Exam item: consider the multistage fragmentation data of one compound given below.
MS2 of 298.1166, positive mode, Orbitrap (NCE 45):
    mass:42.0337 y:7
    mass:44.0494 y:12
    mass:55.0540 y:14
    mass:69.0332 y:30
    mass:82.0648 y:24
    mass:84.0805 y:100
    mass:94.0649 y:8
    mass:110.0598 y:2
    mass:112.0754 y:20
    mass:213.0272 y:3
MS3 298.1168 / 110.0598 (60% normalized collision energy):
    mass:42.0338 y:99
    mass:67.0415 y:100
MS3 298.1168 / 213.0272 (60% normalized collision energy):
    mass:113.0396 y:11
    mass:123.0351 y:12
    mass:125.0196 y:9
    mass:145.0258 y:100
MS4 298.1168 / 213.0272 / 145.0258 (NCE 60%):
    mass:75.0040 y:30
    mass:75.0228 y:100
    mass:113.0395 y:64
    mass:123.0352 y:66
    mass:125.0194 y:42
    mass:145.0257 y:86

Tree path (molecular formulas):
C14H15F3N3O+, minus C5H11N gives C9H4F3N2O+, minus C2N2O gives C7H4F3+
adduct: [M+H]+
formula: C14H14F3N3O
smiles: CN1CCC(c2nc(-c3cccc(C(F)(F)F)c3)no2)C1
